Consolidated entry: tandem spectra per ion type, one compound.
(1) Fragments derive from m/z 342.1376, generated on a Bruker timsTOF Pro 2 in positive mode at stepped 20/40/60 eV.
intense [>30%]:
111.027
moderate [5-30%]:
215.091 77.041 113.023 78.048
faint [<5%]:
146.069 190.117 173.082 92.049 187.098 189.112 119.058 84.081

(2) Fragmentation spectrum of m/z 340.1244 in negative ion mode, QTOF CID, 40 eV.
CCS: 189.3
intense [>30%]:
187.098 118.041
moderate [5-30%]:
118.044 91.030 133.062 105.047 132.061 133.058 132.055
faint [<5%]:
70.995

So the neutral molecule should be 341.1303 from 342.1376 as [M+H]+; 341.1317 from 340.1244 as [M-H]-.
formula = C17H19N5OS
fragments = from the [M-H]- precursor, 187.098 C10H11N4-; 132.055 C7H6N3-; 118.041 C6H4N3-; 105.047 C6H5N2-; 91.030 C5H3N2-
smiles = Cc1ccsc1CNC(=O)N1CCN(c2cc(C#N)ccn2)CC1
